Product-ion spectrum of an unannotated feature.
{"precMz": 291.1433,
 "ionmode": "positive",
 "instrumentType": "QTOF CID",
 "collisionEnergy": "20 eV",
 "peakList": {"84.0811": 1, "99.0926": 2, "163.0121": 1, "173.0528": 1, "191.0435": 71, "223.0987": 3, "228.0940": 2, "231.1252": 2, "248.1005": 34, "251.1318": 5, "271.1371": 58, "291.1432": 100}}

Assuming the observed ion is [M+H]+, M is 291.1433 - 1.0073 = 290.1360 Da.
At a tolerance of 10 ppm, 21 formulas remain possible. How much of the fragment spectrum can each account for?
C14H21ClF2N2 -0.4 ppm, 95%
C12H17F3N4O +2.0 ppm, 95%
C10H14N10O +2.8 ppm, 60%
C10H22N6S2 +4.4 ppm, 60%
Both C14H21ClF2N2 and C12H17F3N4O rationalize the MS/MS pattern to the same extent, and the correct formula is C12H17F3N4O (+2.0 ppm, RDBE 5).
Formulas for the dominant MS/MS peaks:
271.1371 C12H17F2N4O+, loss of hydrogen fluoride (FH)
251.1318 C12H16FN4O+, loss of F2H2
248.1005 C10H13F3N3O+, loss of C2H5N
191.0435 C7H6F3N2O+, loss of C5H12N2
Give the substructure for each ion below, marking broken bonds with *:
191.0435 *C(=O)c1cnn(CC)c1C(F)(F)F
The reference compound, CCn1ncc(C(=O)N2CCCNCC2)c1C(F)(F)F, has the formula C12H17F3N4O.
